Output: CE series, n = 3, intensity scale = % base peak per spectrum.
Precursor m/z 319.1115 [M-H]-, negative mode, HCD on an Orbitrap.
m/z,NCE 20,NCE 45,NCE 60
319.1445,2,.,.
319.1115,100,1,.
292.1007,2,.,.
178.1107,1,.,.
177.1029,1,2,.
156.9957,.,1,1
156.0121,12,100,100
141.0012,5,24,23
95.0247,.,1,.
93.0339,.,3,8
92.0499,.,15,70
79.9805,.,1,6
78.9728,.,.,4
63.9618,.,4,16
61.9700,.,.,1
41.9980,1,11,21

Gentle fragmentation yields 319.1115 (C16H19N2O3S-) as the main ion, while stronger fragmentation makes 156.0121 (C6H6NO2S-) the main ion.
{"fragments": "156.0121 C6H6NO2S-; 141.0012 C6H5O2S-; 92.0499 C6H6N-; 63.9618 O2S-", "formula": "C16H20N2O3S", "smiles": "Cc1c(C2CCCCC2)noc1NS(=O)(=O)c1ccccc1"}
